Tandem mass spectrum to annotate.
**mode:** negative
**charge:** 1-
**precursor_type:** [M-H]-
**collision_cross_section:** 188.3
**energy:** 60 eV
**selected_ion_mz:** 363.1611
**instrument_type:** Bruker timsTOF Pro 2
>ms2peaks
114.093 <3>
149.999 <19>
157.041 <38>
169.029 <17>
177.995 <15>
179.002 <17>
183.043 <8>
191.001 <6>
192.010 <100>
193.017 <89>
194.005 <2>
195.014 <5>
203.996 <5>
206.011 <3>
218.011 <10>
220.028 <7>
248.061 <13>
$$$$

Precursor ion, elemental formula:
C18H24ClN4O2-
MS2 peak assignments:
193.017 C9H6ClN2O-, 179.002 C8H4ClN2O-, 177.995 C8H3ClN2O-, 157.041 C9H5N2O-, 149.999 C7H3ClN2-
The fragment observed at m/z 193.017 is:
C9H6ClN2O-
Loss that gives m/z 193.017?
C9H18N2O
So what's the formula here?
C18H25ClN4O2
What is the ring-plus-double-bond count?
8
Canonical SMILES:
CCCN(CC(=O)NCC(C)C)Cc1nc2cc(Cl)ccc2c(=O)[nH]1
